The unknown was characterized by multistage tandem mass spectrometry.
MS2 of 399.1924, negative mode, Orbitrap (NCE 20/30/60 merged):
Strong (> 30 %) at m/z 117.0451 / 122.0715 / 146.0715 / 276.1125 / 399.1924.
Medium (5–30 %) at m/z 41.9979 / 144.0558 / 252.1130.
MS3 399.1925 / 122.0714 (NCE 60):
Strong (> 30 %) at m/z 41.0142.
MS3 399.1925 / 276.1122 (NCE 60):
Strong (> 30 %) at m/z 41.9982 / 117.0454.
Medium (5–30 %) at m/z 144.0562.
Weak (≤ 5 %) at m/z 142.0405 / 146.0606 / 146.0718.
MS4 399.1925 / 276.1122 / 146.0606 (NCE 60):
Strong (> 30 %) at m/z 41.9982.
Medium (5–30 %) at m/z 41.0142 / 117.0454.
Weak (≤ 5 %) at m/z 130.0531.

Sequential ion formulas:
C23H23N6O-, minus C17H15N3O gives C6H8N3-
C23H23N6O-, minus C8H11O gives C15H12N6-
adduct: [M-H]-
formula: C23H24N6O
smiles: c1(C)cc(C)nc(NC(Cc2ccccc2)C(=O)NCc2nc3ccccc3[nH]2)n1
